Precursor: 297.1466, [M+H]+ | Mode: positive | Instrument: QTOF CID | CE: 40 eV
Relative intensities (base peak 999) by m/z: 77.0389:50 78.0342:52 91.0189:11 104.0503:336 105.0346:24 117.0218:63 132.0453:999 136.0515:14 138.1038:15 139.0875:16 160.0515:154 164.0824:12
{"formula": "C15H16N6O", "smiles": "Cn1nc(C2CC2)cc1NC(=O)c1ccc2c(c1)nnn2C"}
